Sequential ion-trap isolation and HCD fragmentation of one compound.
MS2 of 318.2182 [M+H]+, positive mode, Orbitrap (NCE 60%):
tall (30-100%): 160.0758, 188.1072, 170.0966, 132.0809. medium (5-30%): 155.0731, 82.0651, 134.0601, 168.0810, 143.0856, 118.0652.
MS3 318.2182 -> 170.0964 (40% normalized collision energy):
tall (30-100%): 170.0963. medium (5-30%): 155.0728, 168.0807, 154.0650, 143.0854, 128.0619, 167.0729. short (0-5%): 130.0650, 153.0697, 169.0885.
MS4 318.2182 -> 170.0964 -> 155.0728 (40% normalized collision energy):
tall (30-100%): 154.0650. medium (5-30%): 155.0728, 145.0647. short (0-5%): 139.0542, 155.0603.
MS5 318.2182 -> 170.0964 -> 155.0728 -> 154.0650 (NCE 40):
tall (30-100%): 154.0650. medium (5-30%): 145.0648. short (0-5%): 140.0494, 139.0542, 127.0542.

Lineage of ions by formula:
C18H28N3O2+ -(C6H16N2O2)-> C12H12N+ -(CH3)-> C11H9N+ -(H)-> C11H8N+
What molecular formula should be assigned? C18H27N3O2. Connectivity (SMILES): CN1CCOC(CNC(=O)c2ccccc2N2CCCCC2)C1.
